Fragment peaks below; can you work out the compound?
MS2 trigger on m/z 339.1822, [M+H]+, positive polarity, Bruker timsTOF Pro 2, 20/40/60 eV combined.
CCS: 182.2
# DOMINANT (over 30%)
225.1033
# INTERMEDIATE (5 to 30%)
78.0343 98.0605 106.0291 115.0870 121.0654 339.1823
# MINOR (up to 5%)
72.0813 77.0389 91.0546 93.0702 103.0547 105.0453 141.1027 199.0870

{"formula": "C19H22N4O2", "smiles": "CC(NC(=O)N1CCCC1)c1ccc(NC(=O)c2ccncc2)cc1"}
